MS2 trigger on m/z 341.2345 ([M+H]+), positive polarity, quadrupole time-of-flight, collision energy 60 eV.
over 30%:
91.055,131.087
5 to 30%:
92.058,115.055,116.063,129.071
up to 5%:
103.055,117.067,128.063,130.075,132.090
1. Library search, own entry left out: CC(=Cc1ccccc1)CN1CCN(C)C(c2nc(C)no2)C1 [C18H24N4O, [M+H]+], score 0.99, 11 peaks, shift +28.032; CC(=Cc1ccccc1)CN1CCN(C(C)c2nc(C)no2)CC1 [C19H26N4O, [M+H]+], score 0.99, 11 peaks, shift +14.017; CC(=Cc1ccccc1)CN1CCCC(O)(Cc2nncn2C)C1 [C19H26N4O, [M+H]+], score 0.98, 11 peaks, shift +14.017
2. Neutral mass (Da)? 340.2263
3. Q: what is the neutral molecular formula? C20H28N4O
4. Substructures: tertiary amine; benzene ring; piperazine
5. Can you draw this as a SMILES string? CCc1noc(C(C)N2CCN(CC(C)=Cc3ccccc3)CC2)n1
